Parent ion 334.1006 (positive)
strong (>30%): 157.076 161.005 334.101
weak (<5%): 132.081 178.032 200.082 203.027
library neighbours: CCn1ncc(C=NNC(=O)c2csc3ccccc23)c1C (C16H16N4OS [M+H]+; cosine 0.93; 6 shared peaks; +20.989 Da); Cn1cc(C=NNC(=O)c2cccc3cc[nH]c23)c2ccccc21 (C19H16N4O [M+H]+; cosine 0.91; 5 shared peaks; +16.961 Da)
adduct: [M+H]+
formula: C19H15N3OS
precursor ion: C19H16N3OS+
fragments: 178.032 C9H8NOS+; 161.005 C9H5OS+; 157.076 C10H9N2+
smiles: Cc1[nH]c2ccccc2c1C=NNC(=O)c1csc2ccccc12
instrument: Orbitrap ID-X
collision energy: NCE 20%
